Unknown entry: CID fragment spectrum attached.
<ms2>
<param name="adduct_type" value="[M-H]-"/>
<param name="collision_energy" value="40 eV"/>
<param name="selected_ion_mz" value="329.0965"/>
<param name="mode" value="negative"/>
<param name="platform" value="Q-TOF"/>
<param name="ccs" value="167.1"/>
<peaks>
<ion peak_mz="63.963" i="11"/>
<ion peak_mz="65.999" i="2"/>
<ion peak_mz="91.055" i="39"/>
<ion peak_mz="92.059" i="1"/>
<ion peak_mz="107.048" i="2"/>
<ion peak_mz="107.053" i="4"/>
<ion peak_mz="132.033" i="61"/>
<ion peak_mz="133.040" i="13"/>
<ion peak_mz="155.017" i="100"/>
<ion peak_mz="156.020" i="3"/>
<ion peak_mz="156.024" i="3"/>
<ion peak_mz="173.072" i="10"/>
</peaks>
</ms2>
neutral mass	330.1038
precursor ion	C17H17N2O3S-
fragments	155.017 C7H7O2S-; 132.033 C7H4N2O-; 91.055 C7H7-
formula	C17H18N2O3S
rdbe	10
groups	nitrile, benzene ring, pyridine
name	4-methyl-1-[3-(4-methylbenzenesulfonyl)propyl]-2-oxo-1,2-dihydropyridine-3-carbonitrile
smiles	Cc1ccc(S(=O)(=O)CCCn2ccc(C)c(C#N)c2=O)cc1
